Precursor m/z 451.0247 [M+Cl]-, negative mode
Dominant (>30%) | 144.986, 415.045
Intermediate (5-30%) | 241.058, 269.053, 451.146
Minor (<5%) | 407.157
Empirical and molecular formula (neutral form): C18H13ClF4N2O3. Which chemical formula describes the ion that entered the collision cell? C18H13Cl2F4N2O3-. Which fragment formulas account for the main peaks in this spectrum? 144.986 C6H3ClFO-. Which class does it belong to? Benzene and substituted derivatives / Trifluoromethylbenzenes. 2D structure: CC(O)(COc1ccc(Cl)c(F)c1)C(=O)Nc1ccc(C#N)c(C(F)(F)F)c1. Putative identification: S-23. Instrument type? Orbitrap ID-X. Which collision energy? NCE 20.
